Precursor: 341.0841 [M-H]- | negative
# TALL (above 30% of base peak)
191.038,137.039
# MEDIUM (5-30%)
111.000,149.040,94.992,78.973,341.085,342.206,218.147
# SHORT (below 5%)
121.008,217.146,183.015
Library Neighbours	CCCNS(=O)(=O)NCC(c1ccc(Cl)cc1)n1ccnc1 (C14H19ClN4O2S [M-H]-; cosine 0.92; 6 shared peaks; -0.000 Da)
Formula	C14H19ClN4O2S
Fragments	191.038 C10H8ClN2-, 137.039 C3H9N2O2S-, 111.000 C6H4Cl-, 94.992 H3N2O2S-, 78.973 HNO2S-
Smiles	c1cn(C(CNS(=O)(=O)NC(C)C)c2ccc(Cl)cc2)cn1
Name	{[2-(4-chlorophenyl)-2-(1H-imidazol-1-yl)ethyl]sulfamoyl}(propan-2-yl)amine
Instrument	Bruker timsTOF Pro 2
Collision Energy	20/40/60 eV combined
Ccs	200.8
